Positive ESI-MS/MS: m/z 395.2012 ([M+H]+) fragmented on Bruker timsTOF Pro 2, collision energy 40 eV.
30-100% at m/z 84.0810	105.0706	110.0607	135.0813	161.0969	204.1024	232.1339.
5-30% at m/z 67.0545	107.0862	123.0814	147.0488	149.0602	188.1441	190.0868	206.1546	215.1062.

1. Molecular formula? C20H30N2O4S
2. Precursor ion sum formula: C20H31N2O4S+
3. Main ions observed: 232.1339 C14H18NO2+; 206.1546 C13H20NO+; 204.1024 C12H14NO2+; 161.0969 C11H13O+; 135.0813 C9H11O+; 110.0607 C6H8NO+; 105.0706 C8H9+; 84.0810 C5H10N+
4. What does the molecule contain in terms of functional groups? sulfone; urea; benzene ring; piperidine
5. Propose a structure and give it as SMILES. Cc1ccc(OC2CCN(C(=O)NCC3(CS(C)(=O)=O)CC3)CC2)cc1C
